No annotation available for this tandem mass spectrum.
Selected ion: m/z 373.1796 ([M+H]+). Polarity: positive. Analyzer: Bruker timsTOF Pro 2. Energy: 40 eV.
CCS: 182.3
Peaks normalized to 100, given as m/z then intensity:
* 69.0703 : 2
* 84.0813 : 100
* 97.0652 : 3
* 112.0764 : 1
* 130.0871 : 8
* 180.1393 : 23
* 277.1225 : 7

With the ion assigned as [M+H]+, the free molecule has mass 373.1796 - 1.0073 = 372.1723.
Accurate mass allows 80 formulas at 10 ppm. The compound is C17H28N2O5S (+1.2 ppm, 5 rings plus double bonds).
Candidate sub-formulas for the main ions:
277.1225 C11H21N2O4S+, loss of C6H8O
180.1393 C11H18NO+, loss of C6H11NO4S
130.0871 C6H12NO2+, loss of C11H17NO3S
97.0652 C6H9O+, loss of C11H20N2O4S
84.0813 C5H10N+, loss of C12H19NO5S; tetrahydropyridinium (piperidine type)
Conclusion: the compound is O=C(O)C1CCCN(S(=O)(=O)C2CCCN(C(=O)C3CCCC3)C2)C1, formula C17H28N2O5S.
Caveat: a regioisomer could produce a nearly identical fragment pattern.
